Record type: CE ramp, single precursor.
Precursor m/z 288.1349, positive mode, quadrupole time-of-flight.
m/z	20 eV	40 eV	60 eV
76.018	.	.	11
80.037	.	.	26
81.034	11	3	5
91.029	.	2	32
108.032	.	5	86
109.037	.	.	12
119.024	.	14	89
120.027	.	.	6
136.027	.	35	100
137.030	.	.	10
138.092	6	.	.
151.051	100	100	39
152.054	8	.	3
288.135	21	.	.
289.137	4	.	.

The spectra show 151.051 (C7H7N2O2+) as the strongest signal at low energy, with 136.027 (C6H4N2O2+) taking its place at high energy.
Adduct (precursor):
[M+H]+
Which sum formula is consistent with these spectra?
C15H17N3O3
Which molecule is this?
3-cyclopropyl-3-[(furan-2-yl)methyl]-1-(6-methoxypyridin-3-yl)urea
Resolved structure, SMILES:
c1cc(NC(=O)N(Cc2ccco2)C2CC2)cnc1OC
